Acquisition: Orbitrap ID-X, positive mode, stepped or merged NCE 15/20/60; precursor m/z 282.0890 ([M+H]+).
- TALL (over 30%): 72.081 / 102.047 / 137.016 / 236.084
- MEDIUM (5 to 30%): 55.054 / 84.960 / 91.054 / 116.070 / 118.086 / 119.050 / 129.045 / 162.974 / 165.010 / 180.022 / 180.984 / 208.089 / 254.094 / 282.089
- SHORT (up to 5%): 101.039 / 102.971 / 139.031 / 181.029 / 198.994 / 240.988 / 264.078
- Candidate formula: C14H16ClNO3
- Which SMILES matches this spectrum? CC(C)C(NC(=O)C1Cc2ccc(Cl)cc21)C(=O)O
